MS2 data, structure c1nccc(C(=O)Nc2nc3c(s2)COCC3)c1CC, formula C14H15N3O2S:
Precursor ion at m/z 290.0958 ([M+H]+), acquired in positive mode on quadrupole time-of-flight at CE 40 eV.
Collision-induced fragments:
78.0339=21 [C5H4N+] 93.0573=42 [C6H7N+] 106.0653=369 [C7H8N+] 108.0810=111 [C7H10N+] 127.0326=240 [C5H7N2S+] 134.0604=999 [C8H8NO+] 153.0123=21 [C6H5N2OS+] 157.0429=115 [C6H9N2OS+] 232.0904=67 [C12H14N3S+] 260.0851=208 [C13H14N3OS+] 262.0847=22 290.0952=24 [C14H16N3O2S+]
Ion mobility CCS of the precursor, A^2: 171.5
